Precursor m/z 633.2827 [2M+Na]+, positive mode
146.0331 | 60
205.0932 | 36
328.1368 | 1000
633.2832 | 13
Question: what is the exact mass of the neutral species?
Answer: 305.1463
Question: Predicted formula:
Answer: C12H18F3N5O
Question: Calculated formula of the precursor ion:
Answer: C24H36F6N10NaO2+
Question: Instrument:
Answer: Bruker timsTOF Pro 2
Question: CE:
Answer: 20/40/60 eV combined
Question: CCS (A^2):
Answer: 251.7
